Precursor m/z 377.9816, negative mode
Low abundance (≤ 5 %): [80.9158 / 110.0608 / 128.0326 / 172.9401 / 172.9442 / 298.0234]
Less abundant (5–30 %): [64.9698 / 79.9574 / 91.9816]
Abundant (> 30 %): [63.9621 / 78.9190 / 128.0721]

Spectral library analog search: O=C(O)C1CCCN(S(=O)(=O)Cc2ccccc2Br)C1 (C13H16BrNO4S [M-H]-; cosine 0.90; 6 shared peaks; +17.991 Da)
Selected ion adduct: [M-H]-
What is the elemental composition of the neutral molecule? C13H15BrFNO4S
Major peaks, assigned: 172.9401 C6H3BrF-; 128.0721 C6H10NO2-; 91.9816 CH2NO2S-; 79.9574 O3S-; 78.9190 Br-; 64.9698 HO2S-; 63.9621 O2S-
Any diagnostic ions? 78.9190 = bromide
Identify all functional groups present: carboxylic acid; sulfonamide; benzene ring; piperidine; aryl fluoride; aryl bromide
Connectivity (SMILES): O=C(O)C1CCCN(S(=O)(=O)Cc2ccc(Br)c(F)c2)C1
Instrument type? Bruker timsTOF Pro 2
Which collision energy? 60 eV
Collision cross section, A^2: 169.0
